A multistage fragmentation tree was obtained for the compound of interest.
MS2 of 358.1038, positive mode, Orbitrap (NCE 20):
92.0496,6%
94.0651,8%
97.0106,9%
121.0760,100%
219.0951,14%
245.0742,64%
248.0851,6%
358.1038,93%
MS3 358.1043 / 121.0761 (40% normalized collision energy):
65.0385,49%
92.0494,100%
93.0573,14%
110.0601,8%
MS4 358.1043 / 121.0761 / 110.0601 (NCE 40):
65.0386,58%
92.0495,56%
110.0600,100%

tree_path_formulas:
C18H20N3OS2+, minus C11H11NOS2 gives C7H9N2+
Precursor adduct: [M+H]+. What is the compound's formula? C18H19N3OS2. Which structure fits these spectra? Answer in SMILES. O=C(NCc1cccs1)N(CCc1cccs1)Cc1cccnc1.
